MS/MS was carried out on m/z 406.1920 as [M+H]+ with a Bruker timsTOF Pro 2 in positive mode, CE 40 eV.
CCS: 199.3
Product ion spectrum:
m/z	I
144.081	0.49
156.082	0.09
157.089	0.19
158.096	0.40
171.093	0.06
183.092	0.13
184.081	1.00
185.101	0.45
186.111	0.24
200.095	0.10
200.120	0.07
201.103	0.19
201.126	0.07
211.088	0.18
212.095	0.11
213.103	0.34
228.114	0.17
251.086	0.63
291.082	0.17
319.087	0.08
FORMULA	C19H27N5O3S
SMILES	CCC(CC)NC(=O)c1nnn(-c2cccc3c2CCN(S(C)(=O)=O)C3)c1C
